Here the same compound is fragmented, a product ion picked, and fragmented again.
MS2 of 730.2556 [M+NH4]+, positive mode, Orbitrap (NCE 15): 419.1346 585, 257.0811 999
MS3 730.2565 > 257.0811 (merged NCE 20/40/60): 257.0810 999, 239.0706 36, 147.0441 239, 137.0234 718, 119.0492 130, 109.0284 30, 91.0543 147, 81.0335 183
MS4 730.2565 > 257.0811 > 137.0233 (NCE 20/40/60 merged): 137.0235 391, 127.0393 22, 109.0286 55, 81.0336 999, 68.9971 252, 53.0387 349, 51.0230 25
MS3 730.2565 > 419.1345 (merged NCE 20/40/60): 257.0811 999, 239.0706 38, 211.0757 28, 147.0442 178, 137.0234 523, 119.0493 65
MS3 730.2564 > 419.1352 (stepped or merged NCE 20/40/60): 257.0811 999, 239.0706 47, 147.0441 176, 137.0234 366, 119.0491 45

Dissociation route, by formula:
C32H44NO18+ -(C17H31NO14)-> C15H13O4+ -(C8H8O)-> C7H5O3+
C32H44NO18+ -(C11H21NO9)-> C21H23O9+
C32H44NO18+ -(C11H21NO9)-> C21H23O9+
{"formula": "C32H40O18", "class": "Phenylpropanoids and polyketides > Flavonoids > Flavonoid glycosides", "np_class": "Shikimates and Phenylpropanoids / Flavonoids / Flavanones", "smiles": "O=C1CC(c2ccc(OC3OC(CO)C(O)C(O)C3OC3OCC(O)(CO)C3O)cc2)Oc2cc(OC3OC(CO)C(O)C(O)C3O)ccc21", "name": "Glucoquiritin apioside"}
